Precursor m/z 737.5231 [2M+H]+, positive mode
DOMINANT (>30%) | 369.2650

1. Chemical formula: C22H32N4O
2. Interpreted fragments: 369.2650 C22H33N4O+
3. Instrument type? Bruker timsTOF Pro 2
4. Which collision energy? 20 eV
5. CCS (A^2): 291.0
